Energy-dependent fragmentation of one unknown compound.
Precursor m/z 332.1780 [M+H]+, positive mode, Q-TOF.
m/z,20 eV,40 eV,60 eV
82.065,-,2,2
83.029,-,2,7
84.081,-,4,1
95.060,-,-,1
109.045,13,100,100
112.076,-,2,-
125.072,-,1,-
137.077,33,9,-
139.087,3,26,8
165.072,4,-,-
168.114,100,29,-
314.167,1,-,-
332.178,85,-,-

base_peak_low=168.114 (C8H14N3O+); base_peak_high=109.045 (C7H6F+)
Annotated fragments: 168.114 C8H14N3O+; 137.077 C9H10F+; 109.045 C7H6F+. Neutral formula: C18H22FN3O2. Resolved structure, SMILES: Cc1noc(C2CCCN(C(=O)C(C)Cc3cccc(F)c3)C2)n1.
